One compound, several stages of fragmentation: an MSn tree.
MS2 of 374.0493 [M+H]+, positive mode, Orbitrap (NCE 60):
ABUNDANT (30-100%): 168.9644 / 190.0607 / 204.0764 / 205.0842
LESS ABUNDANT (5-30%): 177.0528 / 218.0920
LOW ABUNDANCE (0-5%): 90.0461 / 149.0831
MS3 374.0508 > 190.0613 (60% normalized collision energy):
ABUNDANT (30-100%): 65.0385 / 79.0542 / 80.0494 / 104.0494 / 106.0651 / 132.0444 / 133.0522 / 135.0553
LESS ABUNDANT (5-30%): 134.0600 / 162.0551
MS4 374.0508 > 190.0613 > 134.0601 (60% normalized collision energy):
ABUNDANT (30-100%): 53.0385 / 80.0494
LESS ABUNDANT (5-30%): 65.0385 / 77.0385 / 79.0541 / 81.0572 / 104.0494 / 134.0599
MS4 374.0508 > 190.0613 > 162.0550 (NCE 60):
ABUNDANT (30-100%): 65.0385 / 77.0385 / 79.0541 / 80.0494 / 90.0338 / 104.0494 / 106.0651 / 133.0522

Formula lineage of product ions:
C17H17BrN3O2+ -(C8H9Br)-> C9H8N3O2+ -(CN2O)-> C8H8NO+
C17H17BrN3O2+ -(C8H9Br)-> C9H8N3O2+ -(N2)-> C9H8NO2+
Formula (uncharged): C17H16BrN3O2. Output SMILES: O=c1[nH]n2c(=O)c3c([nH]c2c1Cc1cccc(Br)c1)CCCC3.
